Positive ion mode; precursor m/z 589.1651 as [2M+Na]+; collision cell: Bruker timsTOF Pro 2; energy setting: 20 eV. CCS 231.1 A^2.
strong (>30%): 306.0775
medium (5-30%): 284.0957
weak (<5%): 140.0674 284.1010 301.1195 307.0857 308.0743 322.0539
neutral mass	283.0878
precursor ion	C26H34N2NaO8S2+
fragments	306.0775 C13H17NNaO4S+
formula	C13H17NO4S
rdbe	6
groups	carboxylic acid; sulfonamide; benzene ring
smiles	C=CCN(CC(=O)O)S(=O)(=O)c1ccccc1CC
name	2-[N-(prop-2-en-1-yl)-2-ethylbenzenesulfonamido]acetic acid
